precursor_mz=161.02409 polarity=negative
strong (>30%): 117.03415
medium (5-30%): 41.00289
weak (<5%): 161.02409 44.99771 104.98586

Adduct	[M-H]-
Candidate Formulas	C7H8F2S (-0.7 ppm), C9H6O3 (-2.0 ppm), C4H7ClN4O (+3.3 ppm)
Formula	C9H6O3
Fragments	117.03415 C8H5O-
Smiles	O=c1cc(O)c2ccccc2o1
Name	4-Hydroxycoumarin
Instrument	Orbitrap ID-X
Collision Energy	NCE 45
